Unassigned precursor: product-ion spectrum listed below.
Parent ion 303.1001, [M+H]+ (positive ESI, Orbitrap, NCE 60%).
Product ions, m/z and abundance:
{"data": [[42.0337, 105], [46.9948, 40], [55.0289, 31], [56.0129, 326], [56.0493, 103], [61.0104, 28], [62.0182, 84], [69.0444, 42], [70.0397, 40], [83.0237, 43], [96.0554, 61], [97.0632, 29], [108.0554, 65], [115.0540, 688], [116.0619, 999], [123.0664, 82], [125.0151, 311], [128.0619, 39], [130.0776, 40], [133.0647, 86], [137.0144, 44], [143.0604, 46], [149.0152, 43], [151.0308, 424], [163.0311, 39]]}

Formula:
C15H15ClN4O
Give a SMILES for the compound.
O=C(N1CCn2ncnc2C1)C1(c2cccc(Cl)c2)CC1
